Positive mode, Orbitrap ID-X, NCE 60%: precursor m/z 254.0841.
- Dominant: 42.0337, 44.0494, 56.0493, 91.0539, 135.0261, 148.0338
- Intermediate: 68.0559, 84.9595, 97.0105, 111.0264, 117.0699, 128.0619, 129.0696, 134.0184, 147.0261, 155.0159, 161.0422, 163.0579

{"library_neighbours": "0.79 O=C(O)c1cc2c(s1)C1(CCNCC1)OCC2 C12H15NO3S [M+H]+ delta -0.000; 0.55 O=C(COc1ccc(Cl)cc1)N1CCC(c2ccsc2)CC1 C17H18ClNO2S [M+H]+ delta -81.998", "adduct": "[M+H]+", "formula": "C12H15NO3S", "smiles": "O=C(O)c1cc2c(s1)CCOC21CCNCC1"}
